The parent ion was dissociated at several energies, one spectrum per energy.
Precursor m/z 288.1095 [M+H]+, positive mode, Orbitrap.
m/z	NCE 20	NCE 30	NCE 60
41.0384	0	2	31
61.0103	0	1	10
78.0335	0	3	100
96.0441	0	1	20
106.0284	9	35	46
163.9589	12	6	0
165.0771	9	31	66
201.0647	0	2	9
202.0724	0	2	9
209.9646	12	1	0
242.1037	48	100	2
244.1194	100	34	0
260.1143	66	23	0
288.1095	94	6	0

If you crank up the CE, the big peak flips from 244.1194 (C12H14N5O+) to 78.0335 (C5H4N+).
fragments: 260.1143 C12H14N5O2+, 244.1194 C12H14N5O+, 242.1037 C12H12N5O+, 165.0771 C7H9N4O+, 106.0284 C6H4NO+, 96.0441 C5H6NO+, 78.0335 C5H4N+, 41.0384 C3H5+
formula: C13H13N5O3
smiles: Cc1nnc(NC(=O)c2ccc(C(=O)O)nc2)n1C1CC1
